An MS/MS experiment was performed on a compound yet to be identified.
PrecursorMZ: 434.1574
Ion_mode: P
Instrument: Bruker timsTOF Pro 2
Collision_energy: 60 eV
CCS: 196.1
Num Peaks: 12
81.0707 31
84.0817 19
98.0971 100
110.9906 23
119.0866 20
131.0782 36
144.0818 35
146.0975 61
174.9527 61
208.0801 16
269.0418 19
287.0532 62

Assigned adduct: [M+H]+. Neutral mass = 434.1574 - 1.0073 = 433.1501 Da.
Accurate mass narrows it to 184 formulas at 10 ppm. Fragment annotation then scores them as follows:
C21H25ClFN5S -0.5 ppm, 96%
C18H28FN3O4S2 -0.9 ppm, 100%
C21H27N3O3S2 +1.7 ppm, 100%
C19H32NO4PS2 -2.1 ppm, 100%
Parsimony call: C21H27N3O3S2 (+1.7 ppm, RDBE 10) beats C18H28FN3O4S2, which covers the fragments equally but needs more heteroatom kinds.
Going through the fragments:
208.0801 C11H14NOS+, loss of C10H14N2O2S
174.9527 C5H3O3S2+, loss of C16H25N3
146.0975 C10H12N+, loss of C11H16N2O3S2
144.0818 C10H10N+, loss of C11H18N2O3S2
119.0866 C9H11+, loss of C12H17N3O3S2
110.9906 C5H3OS+, loss of C16H25N3O2S
98.0971 C6H12N+, loss of C15H16N2O3S2
84.0817 C5H10N+, loss of C16H18N2O3S2; tetrahydropyridinium (piperidine type)
81.0707 C6H9+, loss of C15H19N3O3S2
Give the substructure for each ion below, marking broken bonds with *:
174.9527 *C(=O)c1sccc1S(*)(=O)=O
146.0975 *N1CCc2cccc(C)c2C1
144.0818 *N1CCc2cccc(C)c2C1
110.9906 *C(=O)c1sccc1*
Output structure Cc1cccc2c1CN(S(=O)(=O)c1ccsc1C(=O)NCC1CCCCN1)CC2, formula C21H27N3O3S2.
